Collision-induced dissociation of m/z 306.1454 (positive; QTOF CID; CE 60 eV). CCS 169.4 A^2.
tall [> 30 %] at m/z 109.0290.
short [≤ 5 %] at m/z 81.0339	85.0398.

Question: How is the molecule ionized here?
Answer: [M+H]+
Question: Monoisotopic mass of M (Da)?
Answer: 305.1376
Question: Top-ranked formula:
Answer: C15H19N3O4
Question: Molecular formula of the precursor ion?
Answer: C15H20N3O4+
Question: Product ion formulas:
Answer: 109.0290 C6H5O2+
Question: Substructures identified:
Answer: amide, furan, pyrazole
Question: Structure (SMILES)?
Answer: CCn1cc(OC2COCC2NC(=O)c2ccoc2C)cn1
